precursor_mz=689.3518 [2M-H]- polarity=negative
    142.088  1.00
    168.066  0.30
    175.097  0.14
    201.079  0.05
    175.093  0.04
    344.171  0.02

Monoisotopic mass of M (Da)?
345.1801
Which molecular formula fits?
C17H23N5O3
Peak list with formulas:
201.079 C10H9N4O-, 168.066 C8H10NO3-, 142.088 C7H12NO2-
Enter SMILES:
CC(C)c1nnc2ccc(NC(=O)NC3CCC(C(=O)O)CC3)cn12
Instrument:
Bruker timsTOF Pro 2
Collision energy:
60 eV
CCS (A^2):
288.3
